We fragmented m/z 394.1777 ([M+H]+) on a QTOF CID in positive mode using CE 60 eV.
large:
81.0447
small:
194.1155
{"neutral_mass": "393.1698", "formula": "C17H26F3N3O2S", "rdbe": "5", "smiles": "CC1(C)CN(Cc2cnn(C3(C)CCS(=O)(=O)C3)c2)CCC1C(F)(F)F"}
